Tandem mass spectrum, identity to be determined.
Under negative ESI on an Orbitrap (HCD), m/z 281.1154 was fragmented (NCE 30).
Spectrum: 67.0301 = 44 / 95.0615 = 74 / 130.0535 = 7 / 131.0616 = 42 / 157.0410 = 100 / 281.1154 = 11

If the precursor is [M-H]-, then M = 281.1154 + 1.0073 = 282.1227 Da.
Accurate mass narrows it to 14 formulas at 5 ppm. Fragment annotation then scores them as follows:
C14H14N6O -0.8 ppm, 100%
C14H22N2S2 +0.8 ppm, 62%
C11H15FN6O2 -4.9 ppm, 100%
Tied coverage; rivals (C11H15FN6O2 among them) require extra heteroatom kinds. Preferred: C14H14N6O, -0.8 ppm, RDBE 11.
The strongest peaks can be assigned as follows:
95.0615 C5H7N2-, loss of C9H6N4O
67.0301 C3H3N2-, loss of C11H10N4O
Fragment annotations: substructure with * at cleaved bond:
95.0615 *c1cnn(CC)c1
67.0301 *c1cnn(*)c1
The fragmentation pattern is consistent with CCn1cc(C(=O)Nc2ccc(-n3ccnn3)cc2)cn1, formula C14H14N6O.
